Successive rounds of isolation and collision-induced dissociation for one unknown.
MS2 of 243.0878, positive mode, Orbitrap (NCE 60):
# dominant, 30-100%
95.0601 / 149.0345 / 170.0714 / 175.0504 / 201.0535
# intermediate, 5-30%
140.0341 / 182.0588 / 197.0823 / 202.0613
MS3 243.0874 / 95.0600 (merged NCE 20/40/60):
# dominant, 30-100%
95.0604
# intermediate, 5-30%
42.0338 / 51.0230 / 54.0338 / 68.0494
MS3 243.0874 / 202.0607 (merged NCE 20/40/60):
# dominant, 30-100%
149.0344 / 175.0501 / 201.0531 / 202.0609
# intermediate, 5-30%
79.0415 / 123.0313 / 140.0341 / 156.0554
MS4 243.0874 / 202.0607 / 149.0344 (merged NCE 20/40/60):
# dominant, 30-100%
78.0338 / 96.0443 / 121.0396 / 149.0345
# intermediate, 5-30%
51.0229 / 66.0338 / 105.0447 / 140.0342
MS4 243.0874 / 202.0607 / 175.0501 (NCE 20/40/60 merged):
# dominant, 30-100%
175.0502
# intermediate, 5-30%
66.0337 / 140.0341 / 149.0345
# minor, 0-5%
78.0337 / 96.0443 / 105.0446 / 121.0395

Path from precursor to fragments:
C12H11N4O2+, minus C2H3N gives C10H8N3O2+, minus C3H3N gives C7H5N2O2+
C12H11N4O2+, minus C2H3N gives C10H8N3O2+, minus CHN gives C9H7N2O2+
ADDUCT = [M+H]+
FORMULA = C12H10N4O2
SMILES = Cn1cc(-c2cn3ccc(C(=O)O)cc3n2)cn1
